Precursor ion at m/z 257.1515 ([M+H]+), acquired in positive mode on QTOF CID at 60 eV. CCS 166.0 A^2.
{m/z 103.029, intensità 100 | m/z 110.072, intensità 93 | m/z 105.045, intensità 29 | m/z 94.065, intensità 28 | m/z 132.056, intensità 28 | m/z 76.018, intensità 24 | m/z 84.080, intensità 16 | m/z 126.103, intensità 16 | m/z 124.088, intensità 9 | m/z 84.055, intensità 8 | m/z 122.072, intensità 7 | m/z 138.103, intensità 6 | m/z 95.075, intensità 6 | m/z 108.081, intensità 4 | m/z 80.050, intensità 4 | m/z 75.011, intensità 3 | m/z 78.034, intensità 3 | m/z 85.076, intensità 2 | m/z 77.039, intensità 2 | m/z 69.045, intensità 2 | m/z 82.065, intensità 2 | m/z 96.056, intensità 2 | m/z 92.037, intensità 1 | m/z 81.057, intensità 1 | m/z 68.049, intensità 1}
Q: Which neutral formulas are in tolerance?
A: C13H16N6 (+2.3 ppm), C12H21ClN4 (-4.9 ppm), C12H20N2O4 (+7.5 ppm), C10H22F2N2OS (+8.3 ppm), C9H22ClFN4O (-9.3 ppm); 12 CHNOPSFCl formulas within 10 ppm
Q: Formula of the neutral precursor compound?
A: C13H16N6
Q: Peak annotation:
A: 110.072 C5H8N3+; 105.045 C6H5N2+; 103.029 C6H3N2+
Q: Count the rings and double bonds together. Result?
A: 9
Q: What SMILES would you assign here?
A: CC(C)c1nnc(CNc2ccc(C#N)cn2)n1C
Q: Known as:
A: 6-({[4-methyl-5-(propan-2-yl)-4H-1,2,4-triazol-3-yl]methyl}amino)pyridine-3-carbonitrile
